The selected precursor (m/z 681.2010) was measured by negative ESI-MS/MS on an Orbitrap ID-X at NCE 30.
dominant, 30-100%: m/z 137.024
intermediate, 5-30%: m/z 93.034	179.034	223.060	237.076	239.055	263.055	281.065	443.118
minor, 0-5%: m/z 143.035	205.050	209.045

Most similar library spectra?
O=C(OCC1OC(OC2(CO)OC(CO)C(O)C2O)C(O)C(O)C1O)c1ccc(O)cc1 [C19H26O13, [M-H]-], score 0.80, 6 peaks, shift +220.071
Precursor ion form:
[M-H]-
What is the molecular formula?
C31H38O17
Which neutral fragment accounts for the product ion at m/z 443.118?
C12H14O5
Telltale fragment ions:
179.034 = caffeate
Please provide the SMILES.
COc1cc(C=CC(=O)OC2C(O)C(CO)OC2(CO)OC2OC(COC(=O)c3ccc(O)cc3)C(O)C(O)C2O)cc(OC)c1OC
Known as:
Tenuifoliside A
It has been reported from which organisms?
Polygala tenuifolia, Polygala sibirica
